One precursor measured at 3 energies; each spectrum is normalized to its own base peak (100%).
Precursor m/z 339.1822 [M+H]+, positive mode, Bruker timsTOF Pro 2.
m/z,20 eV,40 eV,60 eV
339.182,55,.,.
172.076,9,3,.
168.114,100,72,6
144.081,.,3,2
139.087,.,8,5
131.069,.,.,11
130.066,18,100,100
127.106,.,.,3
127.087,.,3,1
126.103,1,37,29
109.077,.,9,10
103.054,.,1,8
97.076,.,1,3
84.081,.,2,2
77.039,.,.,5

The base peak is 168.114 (C8H14N3O+) when the collision energy is low and 130.066 (C9H8N+) when it is high.
{"formula": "C19H22N4O2", "smiles": "Cc1nc(C2CCCN(C(=O)CCc3c[nH]c4ccccc34)C2)no1"}
